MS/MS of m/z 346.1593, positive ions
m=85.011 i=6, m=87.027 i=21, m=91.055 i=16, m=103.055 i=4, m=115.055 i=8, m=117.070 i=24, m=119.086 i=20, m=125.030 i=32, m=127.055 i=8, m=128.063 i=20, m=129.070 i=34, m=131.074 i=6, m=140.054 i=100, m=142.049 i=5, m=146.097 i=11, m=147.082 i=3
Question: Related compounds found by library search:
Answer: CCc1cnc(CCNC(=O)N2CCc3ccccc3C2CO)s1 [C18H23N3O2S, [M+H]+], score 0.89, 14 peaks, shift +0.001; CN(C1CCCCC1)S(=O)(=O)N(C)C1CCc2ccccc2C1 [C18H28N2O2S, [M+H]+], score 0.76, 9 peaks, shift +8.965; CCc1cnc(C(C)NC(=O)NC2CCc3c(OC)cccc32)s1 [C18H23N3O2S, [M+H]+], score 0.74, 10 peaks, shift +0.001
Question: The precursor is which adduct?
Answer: [M+H]+
Question: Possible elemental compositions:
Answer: C14H26ClF2NO4 (+0.5 ppm), C12H22F3N3O5 (+2.5 ppm), C18H23N3O2S (+2.7 ppm), C20H21F2NO2 (-5.8 ppm), C11H28N3O5PS (+9.5 ppm); 59 CHNOPSFCl formulas within 10 ppm
Question: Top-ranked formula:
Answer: C18H23N3O2S
Question: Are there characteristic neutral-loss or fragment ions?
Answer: 91.055 = benzyl/tropylium
Question: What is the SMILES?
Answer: CCc1cnc(C(C)NC(=O)N2CCc3ccccc3C2CO)s1
Question: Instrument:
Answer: Bruker timsTOF Pro 2
Question: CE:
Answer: 60 eV
Question: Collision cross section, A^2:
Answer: 184.8
